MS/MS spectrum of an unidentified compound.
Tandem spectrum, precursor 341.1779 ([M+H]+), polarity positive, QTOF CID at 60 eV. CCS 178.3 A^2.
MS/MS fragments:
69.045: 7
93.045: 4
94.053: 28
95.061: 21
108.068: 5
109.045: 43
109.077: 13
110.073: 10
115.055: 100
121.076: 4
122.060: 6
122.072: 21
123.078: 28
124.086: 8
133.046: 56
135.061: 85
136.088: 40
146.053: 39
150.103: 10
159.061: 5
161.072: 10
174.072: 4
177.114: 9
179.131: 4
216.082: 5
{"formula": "C19H21FN4O", "groups": "amide; aniline nitrogen; benzene ring; piperazine; pyrimidine; aryl fluoride", "name": "4-{4-[1-(3-fluorophenyl)cyclopropanecarbonyl]piperazin-1-yl}-2-methylpyrimidine", "smiles": "N1(C(=O)C2(c3cccc(F)c3)CC2)CCN(c2ccnc(C)n2)CC1"}
